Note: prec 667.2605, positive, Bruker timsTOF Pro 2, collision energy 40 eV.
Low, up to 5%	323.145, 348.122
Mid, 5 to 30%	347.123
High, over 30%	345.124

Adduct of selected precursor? [2M+Na]+. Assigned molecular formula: C16H22N2O3S. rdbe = 7.
